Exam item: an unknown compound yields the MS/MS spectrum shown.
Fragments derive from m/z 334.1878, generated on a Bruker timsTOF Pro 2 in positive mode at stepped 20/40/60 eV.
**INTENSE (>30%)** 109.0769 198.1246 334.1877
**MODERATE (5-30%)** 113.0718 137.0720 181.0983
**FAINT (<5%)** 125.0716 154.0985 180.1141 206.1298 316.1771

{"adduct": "[M+H]+", "formula": "C16H23N5O3", "smiles": "CCn1cc(OC2COCC2NC(=O)Cc2c(C)n[nH]c2C)cn1"}
